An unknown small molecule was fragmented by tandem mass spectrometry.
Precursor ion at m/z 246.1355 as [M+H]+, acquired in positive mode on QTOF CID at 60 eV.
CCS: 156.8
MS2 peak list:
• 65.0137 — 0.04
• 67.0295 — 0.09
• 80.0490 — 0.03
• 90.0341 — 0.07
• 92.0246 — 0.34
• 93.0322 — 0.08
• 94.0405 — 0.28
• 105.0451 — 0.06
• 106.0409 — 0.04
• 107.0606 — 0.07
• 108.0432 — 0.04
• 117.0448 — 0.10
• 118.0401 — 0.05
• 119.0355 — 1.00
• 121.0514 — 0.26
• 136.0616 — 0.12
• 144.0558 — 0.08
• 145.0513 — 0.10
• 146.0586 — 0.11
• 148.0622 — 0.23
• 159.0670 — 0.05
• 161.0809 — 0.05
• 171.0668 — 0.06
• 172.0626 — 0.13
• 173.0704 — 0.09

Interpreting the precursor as [M+H]+ gives M = 246.1355 - 1.0073, i.e. 245.1282 Da.
We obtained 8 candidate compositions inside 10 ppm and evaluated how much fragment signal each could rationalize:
C12H15N5O +2.3 ppm, 99%
C9H16FN5O2 -2.4 ppm, 19%
C10H20N3O2P -4.4 ppm, 20%
Taking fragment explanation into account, C12H15N5O ranks highest (+2.3 ppm; RDBE 8).
Taking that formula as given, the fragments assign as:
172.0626 C8H6N5+, loss of C4H10O
171.0668 C9H7N4+, loss of C3H9NO
159.0670 C8H7N4+, loss of C4H9NO
148.0622 C6H6N5+, loss of C6H10O
145.0513 C7H5N4+, loss of C5H11NO
136.0616 C5H6N5+, loss of C7H10O; protonated adenine
121.0514 C5H5N4+, loss of C7H11NO
119.0355 C5H3N4+, loss of C7H13NO
118.0401 C6H4N3+, loss of C6H12N2O
For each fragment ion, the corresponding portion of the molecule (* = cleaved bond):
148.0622 *Cn1cnc2c(N*)ncnc21
145.0513 *c1ncnc2c1ncn2CC
136.0616 *Nc1ncnc2c1ncn2*
121.0514 *c1ncnc2c1ncn2*
Answer: 9-ethyl-N-[(1R,5S,6R)-3-oxabicyclo[3.1.0]hexan-6-yl]-9H-purin-6-amine; C12H15N5O; n1cn(CC)c2ncnc(NC3C4COCC43)c12
Stereoisomers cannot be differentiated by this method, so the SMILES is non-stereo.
